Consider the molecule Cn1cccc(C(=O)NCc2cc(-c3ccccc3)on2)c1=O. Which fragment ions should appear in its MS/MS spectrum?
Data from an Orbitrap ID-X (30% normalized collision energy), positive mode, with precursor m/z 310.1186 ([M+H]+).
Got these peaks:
big peaks (above 30% of base peak): 136.0391 [C7H6NO2+], 154.0496
mid-size peaks (5-30%): 105.0332, 165.0658 [C8H9N2O2+]
small peaks (below 5%): 292.1081 [C17H14N3O2+]
